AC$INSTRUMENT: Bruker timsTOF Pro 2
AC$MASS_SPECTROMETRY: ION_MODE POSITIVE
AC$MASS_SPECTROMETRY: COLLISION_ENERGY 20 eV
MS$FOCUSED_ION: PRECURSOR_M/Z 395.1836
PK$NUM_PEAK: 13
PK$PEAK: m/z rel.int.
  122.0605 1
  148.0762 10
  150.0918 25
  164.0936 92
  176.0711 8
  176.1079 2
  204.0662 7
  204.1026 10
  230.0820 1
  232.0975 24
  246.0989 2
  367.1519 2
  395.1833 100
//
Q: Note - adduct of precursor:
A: [M+H]+
Q: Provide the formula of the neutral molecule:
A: C20H22N6O3
Q: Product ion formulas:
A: 204.1026 C12H14NO2+; 176.0711 C10H10NO2+; 164.0936 C7H10N5+; 150.0918 C9H12NO+; 148.0762 C9H10NO+
Q: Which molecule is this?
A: 1-(2-ethoxyphenyl)-4-{3-[5-(ethylamino)pyrazin-2-yl]-1,2,4-oxadiazol-5-yl}pyrrolidin-2-one
Q: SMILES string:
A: CCNc1cnc(-c2noc(C3CC(=O)N(c4ccccc4OCC)C3)n2)cn1
